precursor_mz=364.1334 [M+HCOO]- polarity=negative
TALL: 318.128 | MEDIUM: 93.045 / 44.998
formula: C16H21N3O2S
precursor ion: C17H22N3O4S-
smiles: Cc1cc(C)c(C)c(S(=O)(=O)N2CCc3nc[nH]c3C2)c1C
name: 5-(2,3,5,6-TETRAMETHYLBENZENESULFONYL)-1H,4H,5H,6H,7H-IMIDAZO[4,5-C]PYRIDINE
instrument: Orbitrap ID-X
collision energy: NCE 15
